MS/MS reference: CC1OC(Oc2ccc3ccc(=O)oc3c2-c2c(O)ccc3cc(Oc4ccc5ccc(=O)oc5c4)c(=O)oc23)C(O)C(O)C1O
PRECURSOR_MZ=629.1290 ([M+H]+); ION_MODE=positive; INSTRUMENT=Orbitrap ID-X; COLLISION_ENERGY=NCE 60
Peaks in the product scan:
- strong, > 30 %: 189.0181 [C10H5O4+] 237.0548 265.0496 294.0527 [C17H10O5+] 305.0447 [C18H9O5+]
- medium, 5–30 %: 71.0489 [C4H7O+] 83.0487 [C5H7O+] 85.0280 [C4H5O2+] 163.0388 [C9H7O3+] 181.0646 209.0603 221.0597 238.0626 249.0551 250.0626 266.0573 277.0500 [C17H9O4+] 322.0478 [C18H10O6+] 353.0804 409.0712
